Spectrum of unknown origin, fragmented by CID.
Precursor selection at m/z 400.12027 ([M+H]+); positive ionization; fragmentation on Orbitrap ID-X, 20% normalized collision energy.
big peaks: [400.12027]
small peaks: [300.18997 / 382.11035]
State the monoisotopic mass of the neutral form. 399.1132
Give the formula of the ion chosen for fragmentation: C22H15FN5O2+
Annotated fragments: 382.11035 C22H13FN5O+
Peak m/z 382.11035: C22H13FN5O+
NEUTRAL_LOSSES: H2O (water) to 382.11035
Which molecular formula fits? C22H14FN5O2
Equivalents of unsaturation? 18
Substructures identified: carboxylic acid, benzene ring, pyridine, imidazole, aryl fluoride
SMILES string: O=C(O)c1ccc(-c2cnc3ncc(Cc4ccc5ncccc5c4)n3n2)cc1F
